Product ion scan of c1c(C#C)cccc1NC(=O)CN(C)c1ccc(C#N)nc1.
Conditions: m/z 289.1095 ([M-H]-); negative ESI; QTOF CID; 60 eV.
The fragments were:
[103.031, 100] [116.025, 5] [116.051, 26] [117.047, 3] [129.033, 6] [130.041, 2] [131.048, 5] [132.057, 8] [142.030, 4] [157.028, 12]
